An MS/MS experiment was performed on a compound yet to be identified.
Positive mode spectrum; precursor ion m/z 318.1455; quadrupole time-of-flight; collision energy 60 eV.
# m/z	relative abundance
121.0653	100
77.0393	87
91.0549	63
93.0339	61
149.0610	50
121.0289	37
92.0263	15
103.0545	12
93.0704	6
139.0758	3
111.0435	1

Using [M+H]+, the arithmetic 318.1455 - 1.0073 gives 317.1382 Da for M.
41 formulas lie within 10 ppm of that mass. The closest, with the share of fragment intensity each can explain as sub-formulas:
C9H19N9O2S -0.1 ppm, 100%
C13H20FN3O5 -1.5 ppm, 100%
C16H19N3O4 +2.1 ppm, 100%
Equal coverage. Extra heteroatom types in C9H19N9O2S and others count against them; C16H19N3O4 stands (+2.1 ppm, RDBE 9).
Proposed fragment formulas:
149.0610 C9H9O2+, loss of C7H11N3O2
121.0653 C8H9O+, loss of C8H11N3O3
121.0289 C7H5O2+, loss of C9H15N3O2
103.0545 C8H7+, loss of C8H13N3O4
93.0704 C7H9+, loss of C9H11N3O4
93.0339 C6H5O+, loss of C10H15N3O3
91.0549 C7H7+, loss of C9H13N3O4
77.0393 C6H5+, loss of C10H15N3O4; phenyl
Substructures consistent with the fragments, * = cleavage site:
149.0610 *C(=O)c1cccc(OCC)c1
121.0653 *c1cccc(OCC)c1
121.0289 *Oc1cccc(C(*)=O)c1
93.0339 *Oc1cccc(*)c1
We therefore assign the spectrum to CCOc1cccc(C(=O)N2CCOCC2c2nnc(C)o2)c1, a compound of formula C16H19N3O4.
